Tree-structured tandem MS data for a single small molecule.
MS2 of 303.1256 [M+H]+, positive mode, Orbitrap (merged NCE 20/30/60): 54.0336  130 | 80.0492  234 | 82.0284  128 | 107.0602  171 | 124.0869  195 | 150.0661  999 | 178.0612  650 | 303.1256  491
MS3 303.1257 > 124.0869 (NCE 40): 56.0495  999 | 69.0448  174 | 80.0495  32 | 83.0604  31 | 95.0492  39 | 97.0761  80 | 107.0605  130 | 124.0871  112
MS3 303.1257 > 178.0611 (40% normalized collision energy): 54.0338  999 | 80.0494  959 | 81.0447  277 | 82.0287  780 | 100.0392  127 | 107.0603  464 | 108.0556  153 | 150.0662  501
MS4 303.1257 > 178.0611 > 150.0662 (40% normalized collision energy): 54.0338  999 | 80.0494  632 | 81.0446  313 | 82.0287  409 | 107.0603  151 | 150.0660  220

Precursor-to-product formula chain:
C15H16FN4O2+ -(C9H6FNO2)-> C6H10N3+
C15H16FN4O2+ -(C7H8FN)-> C8H8N3O2+ -(CO)-> C7H8N3O+
Formula: C15H15FN4O2
Smiles: Cc1ccc(F)c(N2C(=O)NC(C)(Cn3cccn3)C2=O)c1
